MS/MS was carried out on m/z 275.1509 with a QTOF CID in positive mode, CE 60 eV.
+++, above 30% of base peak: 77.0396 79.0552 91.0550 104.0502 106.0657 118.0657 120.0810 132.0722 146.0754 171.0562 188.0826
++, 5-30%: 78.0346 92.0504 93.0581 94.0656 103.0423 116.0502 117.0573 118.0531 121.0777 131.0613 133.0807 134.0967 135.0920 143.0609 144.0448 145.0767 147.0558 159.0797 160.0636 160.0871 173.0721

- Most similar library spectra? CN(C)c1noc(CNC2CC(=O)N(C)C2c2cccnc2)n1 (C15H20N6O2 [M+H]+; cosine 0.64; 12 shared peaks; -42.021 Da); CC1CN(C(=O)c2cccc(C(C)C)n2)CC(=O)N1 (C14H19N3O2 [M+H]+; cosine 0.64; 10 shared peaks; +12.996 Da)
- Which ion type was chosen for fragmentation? [M+H]+
- Which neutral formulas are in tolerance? C6H20ClFN8O (+1.3 ppm), C14H18N4O2 (+2.4 ppm), C9H19ClN8 (+5.5 ppm), C8H20F2N4O4 (-6.0 ppm), C9H18F4N4O (+7.1 ppm); 13 CHNOPSFCl formulas within 10 ppm
- Based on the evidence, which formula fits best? C14H18N4O2
- Functional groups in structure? aniline nitrogen; benzene ring; pyrimidine
- Structure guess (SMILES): CCN(C)c1cccc(Nc2cc(=O)n(C)c(=O)[nH]2)c1
